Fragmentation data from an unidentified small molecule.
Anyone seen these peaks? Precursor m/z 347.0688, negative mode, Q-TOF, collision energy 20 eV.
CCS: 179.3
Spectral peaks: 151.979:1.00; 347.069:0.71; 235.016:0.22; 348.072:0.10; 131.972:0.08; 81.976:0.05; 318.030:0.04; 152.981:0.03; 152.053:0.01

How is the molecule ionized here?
[M-H]-
Molecular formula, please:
C14H15F3N2O3S
SMILES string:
c1(COC)ccc(C(=O)NC(CC)c2nc(C(F)(F)F)cs2)o1
